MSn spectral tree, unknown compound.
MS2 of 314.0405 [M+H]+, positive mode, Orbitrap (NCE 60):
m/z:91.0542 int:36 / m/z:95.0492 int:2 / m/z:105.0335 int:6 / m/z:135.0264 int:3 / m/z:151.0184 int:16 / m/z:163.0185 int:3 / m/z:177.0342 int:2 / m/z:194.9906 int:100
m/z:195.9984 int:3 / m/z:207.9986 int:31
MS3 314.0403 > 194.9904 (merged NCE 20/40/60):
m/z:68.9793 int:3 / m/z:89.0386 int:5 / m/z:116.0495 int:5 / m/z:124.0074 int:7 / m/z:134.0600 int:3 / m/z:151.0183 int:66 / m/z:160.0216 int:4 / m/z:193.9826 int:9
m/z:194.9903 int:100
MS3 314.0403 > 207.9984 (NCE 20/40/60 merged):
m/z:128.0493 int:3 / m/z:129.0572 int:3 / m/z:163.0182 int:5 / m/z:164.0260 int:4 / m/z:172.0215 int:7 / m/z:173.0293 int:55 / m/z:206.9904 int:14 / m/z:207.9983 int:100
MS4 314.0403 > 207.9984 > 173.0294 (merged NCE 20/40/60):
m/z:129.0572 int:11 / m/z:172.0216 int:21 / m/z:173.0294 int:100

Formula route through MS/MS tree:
C17H13ClNOS+ -(C7H6O)-> C10H7ClNS+ -(Cl)-> C10H7NS+
Q: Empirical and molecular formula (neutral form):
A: C17H12ClNOS
Q: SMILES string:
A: O=C(CSc1ccnc2cc(Cl)ccc12)c1ccccc1
Q: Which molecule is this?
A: 2-[(7-chloro-4-quinolinyl)sulfanyl]-1-phenylethanone
